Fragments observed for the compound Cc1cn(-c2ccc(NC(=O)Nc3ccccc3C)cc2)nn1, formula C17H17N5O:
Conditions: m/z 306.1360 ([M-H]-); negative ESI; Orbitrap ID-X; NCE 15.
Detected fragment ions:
Tall [30-100%] | 173.083
Medium [5-30%] | 130.053
Short [0-5%] | 145.077 171.056
